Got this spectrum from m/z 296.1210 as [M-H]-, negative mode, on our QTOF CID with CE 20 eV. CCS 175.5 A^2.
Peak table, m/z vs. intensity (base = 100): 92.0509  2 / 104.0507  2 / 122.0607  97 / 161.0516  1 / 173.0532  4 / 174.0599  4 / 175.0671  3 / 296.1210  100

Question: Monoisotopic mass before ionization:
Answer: 297.1277
Question: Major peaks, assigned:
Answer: 175.0671 C10H8FN2-; 174.0599 C10H7FN2-; 173.0532 C10H6FN2-; 122.0607 C7H8NO-
Question: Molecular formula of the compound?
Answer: C17H16FN3O
Question: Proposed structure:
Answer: OCc1cccc(NCc2c[nH]nc2-c2ccc(F)cc2)c1
Question: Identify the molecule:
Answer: [3-({[3-(4-fluorophenyl)-1H-pyrazol-4-yl]methyl}amino)phenyl]methanol
